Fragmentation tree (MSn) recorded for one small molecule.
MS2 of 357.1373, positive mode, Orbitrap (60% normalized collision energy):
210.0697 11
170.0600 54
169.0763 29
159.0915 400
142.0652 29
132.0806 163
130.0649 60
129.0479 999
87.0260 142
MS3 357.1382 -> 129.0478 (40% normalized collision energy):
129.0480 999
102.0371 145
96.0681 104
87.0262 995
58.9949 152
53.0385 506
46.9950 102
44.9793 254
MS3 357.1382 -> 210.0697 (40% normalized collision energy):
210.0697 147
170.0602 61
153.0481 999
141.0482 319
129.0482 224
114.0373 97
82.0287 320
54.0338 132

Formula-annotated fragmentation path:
C18H21N4O2S+ -(C13H12N2O2)-> C5H9N2S+
C18H21N4O2S+ -(C9H9NO)-> C9H12N3OS+
What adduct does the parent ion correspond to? [M+H]+. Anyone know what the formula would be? C18H20N4O2S. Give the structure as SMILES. CC(=O)NC(Cc1c[nH]c2ccccc12)C(=O)Nc1nc(C)c(C)s1.
